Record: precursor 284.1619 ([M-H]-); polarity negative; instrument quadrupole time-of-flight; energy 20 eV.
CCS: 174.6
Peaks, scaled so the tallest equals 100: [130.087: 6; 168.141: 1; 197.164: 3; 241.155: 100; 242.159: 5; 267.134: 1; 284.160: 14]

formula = C13H23N3O4
smiles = N(C(=O)C1CCCN(C(N)=O)C1)C(CC(C)C)C(=O)O
name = (2R)-2-[(1-carbamoylpiperidin-3-yl)formamido]-4-methylpentanoic acid
